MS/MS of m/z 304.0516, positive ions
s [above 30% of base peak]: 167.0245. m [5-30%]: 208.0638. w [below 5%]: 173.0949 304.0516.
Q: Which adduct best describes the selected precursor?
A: [M+H]+
Q: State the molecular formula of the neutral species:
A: C11H14ClN3O3S
Q: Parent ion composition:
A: C11H15ClN3O3S+
Q: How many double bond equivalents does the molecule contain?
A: 6
Q: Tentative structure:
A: COC(C)CS(=O)(=O)Nc1cc(Cl)cc2cn[nH]c12
Q: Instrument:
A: Orbitrap ID-X
Q: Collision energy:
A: NCE 20
